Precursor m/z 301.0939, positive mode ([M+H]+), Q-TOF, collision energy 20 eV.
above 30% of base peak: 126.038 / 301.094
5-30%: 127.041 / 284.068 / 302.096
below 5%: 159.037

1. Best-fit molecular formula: C12H14F2N4OS
2. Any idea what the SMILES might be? CCc1nc(CNC(=O)c2ccn(CC(F)F)n2)cs1
3. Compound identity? 1-(2,2-difluoroethyl)-N-[(2-ethyl-1,3-thiazol-4-yl)methyl]-1H-pyrazole-3-carboxamide
